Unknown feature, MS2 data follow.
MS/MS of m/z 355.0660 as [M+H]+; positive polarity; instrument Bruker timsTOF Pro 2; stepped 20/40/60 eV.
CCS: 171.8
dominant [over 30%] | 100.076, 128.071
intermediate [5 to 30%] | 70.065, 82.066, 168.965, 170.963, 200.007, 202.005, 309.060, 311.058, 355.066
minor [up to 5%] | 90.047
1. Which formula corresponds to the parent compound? C15H19BrN2O3
2. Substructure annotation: carboxylic acid, amide, tertiary amine, benzene ring, pyrrolidine, aryl bromide
3. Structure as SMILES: c1ccc(CN(C)C(=O)CN2CCCC2C(=O)O)c(Br)c1
